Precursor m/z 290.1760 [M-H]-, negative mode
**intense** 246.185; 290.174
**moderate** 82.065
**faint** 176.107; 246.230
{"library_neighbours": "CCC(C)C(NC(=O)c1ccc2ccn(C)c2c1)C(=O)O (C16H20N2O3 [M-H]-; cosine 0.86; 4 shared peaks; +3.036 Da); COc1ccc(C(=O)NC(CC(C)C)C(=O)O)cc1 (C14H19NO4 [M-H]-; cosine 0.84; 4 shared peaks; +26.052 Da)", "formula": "C17H25NO3", "smiles": "CC(C)CC(NC(=O)c1ccc(C(C)(C)C)cc1)C(=O)O", "instrument": "Orbitrap ID-X", "collision_energy": "30% (normalized)"}
